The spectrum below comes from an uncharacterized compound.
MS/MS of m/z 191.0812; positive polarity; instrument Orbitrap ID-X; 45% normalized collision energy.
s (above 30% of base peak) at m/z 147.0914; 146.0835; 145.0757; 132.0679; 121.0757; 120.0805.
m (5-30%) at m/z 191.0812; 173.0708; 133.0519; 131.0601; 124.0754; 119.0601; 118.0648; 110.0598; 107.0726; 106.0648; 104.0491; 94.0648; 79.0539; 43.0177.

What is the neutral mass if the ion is [M+H]+? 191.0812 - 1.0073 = 190.0739 Da.
Tolerance 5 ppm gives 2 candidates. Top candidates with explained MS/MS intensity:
C10H10N2O2 -1.6 ppm, 100%
C5H11ClN6 +2.9 ppm, 0%
C10H10N2O2 accounts for m/z 147.0914 as C9H11N2+, something the runner-up C5H11ClN6 cannot do.
Taking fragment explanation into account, C10H10N2O2 ranks highest (-1.6 ppm; RDBE 7).
My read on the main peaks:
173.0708 C10H9N2O+, loss of water (H2O)
147.0914 C9H11N2+, loss of carbon dioxide (CO2)
146.0835 C9H10N2+, loss of CHO2
145.0757 C9H9N2+, loss of formic acid (or H2O + CO) (CH2O2)
132.0679 C8H8N2+, loss of C2H3O2
Matched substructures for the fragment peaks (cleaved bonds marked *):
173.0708 *C(=O)c1c(C)nn2c(C)cccc12
147.0914 *c1c(C)nn2c(C)cccc12
146.0835 *c1c(C)nn2c(C)cccc12
145.0757 *c1c(C)nn2c(C)cccc12
The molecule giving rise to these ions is n12nc(C)c(C(=O)O)c1cccc2C (C10H10N2O2).
